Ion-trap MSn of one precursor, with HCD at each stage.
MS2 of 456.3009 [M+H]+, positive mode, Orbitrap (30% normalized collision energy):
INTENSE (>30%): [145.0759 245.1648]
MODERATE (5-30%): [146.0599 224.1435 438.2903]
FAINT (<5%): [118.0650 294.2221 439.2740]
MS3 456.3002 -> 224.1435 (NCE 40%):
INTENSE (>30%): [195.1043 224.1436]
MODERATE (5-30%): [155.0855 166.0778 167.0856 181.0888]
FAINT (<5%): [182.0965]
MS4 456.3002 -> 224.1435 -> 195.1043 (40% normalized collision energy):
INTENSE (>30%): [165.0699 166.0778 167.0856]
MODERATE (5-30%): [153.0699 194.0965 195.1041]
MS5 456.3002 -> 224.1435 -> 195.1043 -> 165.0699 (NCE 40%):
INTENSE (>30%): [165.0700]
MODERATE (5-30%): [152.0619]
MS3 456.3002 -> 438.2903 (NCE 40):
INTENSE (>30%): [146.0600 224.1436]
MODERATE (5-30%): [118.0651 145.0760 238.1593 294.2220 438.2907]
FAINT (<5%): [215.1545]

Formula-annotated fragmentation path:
C30H38N3O+ -(C14H20N2O)-> C16H18N+ -(C2H5)-> C14H13N+ -(CH4N)-> C13H9+
C30H38N3O+ -(H2O)-> C30H36N3+
Formula: C30H37N3O
What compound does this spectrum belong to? (1R,2R)-2-PCCA
Putative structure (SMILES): CCCc1ccc(-c2ccc(N(CC(N)C(C)CC)C(=O)C3CC3c3ccccn3)cc2)cc1
